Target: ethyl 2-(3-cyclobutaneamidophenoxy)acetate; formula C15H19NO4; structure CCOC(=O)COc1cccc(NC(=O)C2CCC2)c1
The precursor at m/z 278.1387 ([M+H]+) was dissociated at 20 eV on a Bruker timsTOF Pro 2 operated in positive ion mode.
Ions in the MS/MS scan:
≤ 5 %:
232.097,168.065
5–30 %:
250.107,196.097,150.055,83.049
> 30 %:
278.139,204.102,122.060
CCS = 166.4
